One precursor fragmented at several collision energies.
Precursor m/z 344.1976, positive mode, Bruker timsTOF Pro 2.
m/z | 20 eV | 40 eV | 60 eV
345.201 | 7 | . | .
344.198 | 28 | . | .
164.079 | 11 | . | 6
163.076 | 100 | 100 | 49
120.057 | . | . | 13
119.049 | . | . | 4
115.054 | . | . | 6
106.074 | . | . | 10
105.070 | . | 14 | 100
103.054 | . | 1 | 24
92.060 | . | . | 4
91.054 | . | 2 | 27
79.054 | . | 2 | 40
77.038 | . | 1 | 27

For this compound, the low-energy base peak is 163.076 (C10H11O2+) and the high-energy base peak is 105.070 (C8H9+).
Adduct	[M+H]+
Fragments	163.076 C10H11O2+; 105.070 C8H9+; 103.054 C8H7+; 91.054 C7H7+; 79.054 C6H7+; 77.038 C6H5+
Formula	C19H25N3O3
Smiles	COc1c(C)cc(C(=O)NC2CCC(Cc3nnc(C)o3)C2)cc1C
Name	4-methoxy-3,5-dimethyl-N-[(1S,3R)-3-[(5-methyl-1,3,4-oxadiazol-2-yl)methyl]cyclopentyl]benzamide
